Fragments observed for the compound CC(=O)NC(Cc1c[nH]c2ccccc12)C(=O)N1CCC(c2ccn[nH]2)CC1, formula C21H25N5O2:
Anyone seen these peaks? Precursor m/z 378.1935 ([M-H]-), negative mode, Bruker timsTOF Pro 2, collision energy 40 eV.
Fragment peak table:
150.104 100 C8H12N3-
98.025 42 C4H4NO2-
249.136 36 C12H17N4O2-
121.078 30 C7H9N2-
115.051 21 C4H7N2O2-
207.125 12 C10H15N4O-
133.077 7 C8H9N2-
73.041 6
